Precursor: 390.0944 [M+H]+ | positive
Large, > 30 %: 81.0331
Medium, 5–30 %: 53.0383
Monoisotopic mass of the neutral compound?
389.0868
Provide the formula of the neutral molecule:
C18H19N3O3S2
What's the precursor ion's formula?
C18H20N3O3S2+
Interpreted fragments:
81.0331 C5H5O+, 53.0383 C4H5+
Functional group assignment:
amide; thioether; furan; thiophene; pyrimidine
SMILES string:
c12sccc1nc(SCC(=O)NC1CCCC1)n(Cc1ccco1)c2=O
Instrument:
Orbitrap ID-X
Energy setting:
NCE 60
